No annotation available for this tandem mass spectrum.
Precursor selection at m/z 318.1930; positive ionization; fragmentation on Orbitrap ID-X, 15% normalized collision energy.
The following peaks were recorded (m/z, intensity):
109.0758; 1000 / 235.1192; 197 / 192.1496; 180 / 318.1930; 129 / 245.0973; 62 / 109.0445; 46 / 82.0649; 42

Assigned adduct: [M+H]+. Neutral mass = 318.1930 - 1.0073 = 317.1857 Da.
Mass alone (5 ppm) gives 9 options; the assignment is C16H23N5O2, error +1.7 ppm, RDBE 8.
Key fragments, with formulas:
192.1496 C11H18N3+, loss of C5H6N2O2
109.0758 C6H9N2+, loss of C10H15N3O2
82.0649 C5H8N+, loss of C11H16N4O2
The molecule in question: 2-({1-[(1,3-dimethyl-1H-pyrazol-4-yl)methyl]piperidin-4-yl}oxy)-5-methoxypyrimidine (C16H23N5O2), SMILES C1CN(Cc2cn(C)nc2C)CCC1Oc1ncc(OC)cn1.
